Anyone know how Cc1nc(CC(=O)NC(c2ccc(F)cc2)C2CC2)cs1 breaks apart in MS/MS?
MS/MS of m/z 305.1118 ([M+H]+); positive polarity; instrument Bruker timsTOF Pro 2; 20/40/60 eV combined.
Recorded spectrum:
83.030,7 109.045,25 [C7H6F+] 128.060,5 [C10H8+] 128.064,3 129.069,3 [C10H9+]
140.018,5 [C6H6NOS+] 149.077,100 [C10H10F+] 305.110,10 [C16H18FN2OS+]
CCS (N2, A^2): 254.9
